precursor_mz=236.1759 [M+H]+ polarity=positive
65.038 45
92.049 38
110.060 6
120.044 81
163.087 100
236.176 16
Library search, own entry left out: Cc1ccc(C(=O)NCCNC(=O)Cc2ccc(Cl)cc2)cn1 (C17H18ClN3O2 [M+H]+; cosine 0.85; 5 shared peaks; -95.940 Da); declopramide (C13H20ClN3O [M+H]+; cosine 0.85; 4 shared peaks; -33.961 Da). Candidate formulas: C13H21N3O (+0.7 ppm), C10H22FN3O2 (-4.2 ppm). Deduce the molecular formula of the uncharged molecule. C13H21N3O. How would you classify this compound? Benzenoids > Benzene and substituted derivatives > Benzoic acids and derivatives. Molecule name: Procainamide. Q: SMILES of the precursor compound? CCN(CC)CCNC(=O)c1ccc(N)cc1. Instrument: Orbitrap ID-X, MSn scans merged into one pseudo-MS2. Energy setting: merged NCE 20/30/40/60.
